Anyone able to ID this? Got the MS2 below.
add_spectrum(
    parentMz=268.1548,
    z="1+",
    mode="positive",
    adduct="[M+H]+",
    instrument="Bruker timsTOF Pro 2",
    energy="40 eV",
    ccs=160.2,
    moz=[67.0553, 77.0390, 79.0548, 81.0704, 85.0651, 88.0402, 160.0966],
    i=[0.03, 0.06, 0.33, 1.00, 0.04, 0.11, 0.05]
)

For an [M+H]+ ion, the uncharged species has mass 268.1548 - 1.0073 = 267.1475 Da.
A 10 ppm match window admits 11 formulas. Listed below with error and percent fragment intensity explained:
C14H21NO4 +1.7 ppm, 100%
C15H17N5 -3.3 ppm, 90%
C15H22FNS +6.8 ppm, 88%
C12H18FN5O -7.5 ppm, 90%
m/z 88.0402 is explained by C14H21NO4 as C3H6NO2+; no subformula of C15H17N5 matches it.
best_formula=C14H21NO4 ppm_error=+1.7 rdbe=5
Main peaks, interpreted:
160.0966 C7H14NO3+, loss of C7H8O
88.0402 C3H6NO2+, loss of C11H16O2
85.0651 C5H9O+, loss of C9H13NO3
81.0704 C6H9+, loss of C8H13NO4
79.0548 C6H7+, loss of C8H15NO4
77.0390 C6H5+, loss of C8H17NO4
Pieces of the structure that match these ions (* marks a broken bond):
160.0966 *N(CC(=O)O)C1CCOCC1
85.0651 *C1CCOCC1
81.0704 *C1CC=CCC1
79.0548 *C1CC=CCC1
In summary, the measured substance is O=C(O)CN(C(=O)C1CC=CCC1)C1CCOCC1, of composition C14H21NO4.
